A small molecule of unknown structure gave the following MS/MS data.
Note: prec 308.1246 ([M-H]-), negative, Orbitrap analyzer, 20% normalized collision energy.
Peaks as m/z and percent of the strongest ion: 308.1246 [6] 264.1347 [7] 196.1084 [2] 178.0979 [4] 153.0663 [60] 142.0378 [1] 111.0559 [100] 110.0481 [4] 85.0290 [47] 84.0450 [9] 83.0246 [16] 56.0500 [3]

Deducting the [M-H]- adduct from the precursor gives 308.1246 + 1.0073 = 309.1319 Da.
Mass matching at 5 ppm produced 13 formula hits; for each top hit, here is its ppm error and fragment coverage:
C9H20ClN7O3 +0.8 ppm, 96%
C12H21F2N3O2S -1.2 ppm, 100%
C14H19N3O5 -1.9 ppm, 100%
C15H20FN3OS +2.5 ppm, 54%
C13H25FNO2PS -2.9 ppm, 26%
Result: C14H19N3O5 (-1.9 ppm, RDBE 7). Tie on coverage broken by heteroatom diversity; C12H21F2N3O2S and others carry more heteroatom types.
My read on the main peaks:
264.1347 C13H18N3O3-, loss of carbon dioxide (CO2)
178.0979 C9H12N3O-, loss of C5H6O4
153.0663 C7H9N2O2-, loss of C7H9NO3
111.0559 C5H7N2O-, loss of C9H11NO4
110.0481 C5H6N2O-, loss of C9H12NO4
85.0290 C4H5O2-, loss of C10H13N3O3
84.0450 C4H6NO-, loss of C10H12N2O4
83.0246 C3H3N2O-, loss of C11H15NO4
56.0500 C3H6N-, loss of C11H12N2O5
Verdict: C1(c2noc(C(C)C)n2)CN(C(=O)C2(C(=O)O)CC2)CCO1 (formula C14H19N3O5).
